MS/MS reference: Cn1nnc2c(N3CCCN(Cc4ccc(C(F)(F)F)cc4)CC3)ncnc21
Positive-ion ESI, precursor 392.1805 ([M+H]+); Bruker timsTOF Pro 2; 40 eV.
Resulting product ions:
strong: 148.075 / 159.042 [C8H6F3+] / 191.105 / 216.100 [C11H13F3N+] | medium: 135.067 / 163.073 / 163.098 / 214.084 [C11H11F3N+] | weak: 136.088 / 147.067 / 179.104 / 219.137
CCS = 183.6
